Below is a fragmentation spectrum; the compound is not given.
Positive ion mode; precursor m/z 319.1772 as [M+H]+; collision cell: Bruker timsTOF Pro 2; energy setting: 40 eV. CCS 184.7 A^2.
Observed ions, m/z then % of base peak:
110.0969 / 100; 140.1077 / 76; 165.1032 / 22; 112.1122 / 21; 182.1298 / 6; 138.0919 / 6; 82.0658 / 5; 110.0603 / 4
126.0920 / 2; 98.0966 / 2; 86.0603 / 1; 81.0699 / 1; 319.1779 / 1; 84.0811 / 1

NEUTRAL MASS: 318.1692
PRECURSOR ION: C16H23N4O3+
FRAGMENTS: 140.1077 C8H14NO+, 112.1122 C7H14N+, 110.0969 C7H12N+
FORMULA: C16H22N4O3
RDBE: 8
GROUPS: tertiary amine, piperidine, morpholine
SMILES: Cc1noc(C)c1Cc1nc(C2CN3CCCCC3CO2)no1
NAME: 5-[(3,5-dimethyl-1,2-oxazol-4-yl)methyl]-3-[(3R)-octahydropyrido[2,1-c][1,4]oxazin-3-yl]-1,2,4-oxadiazole
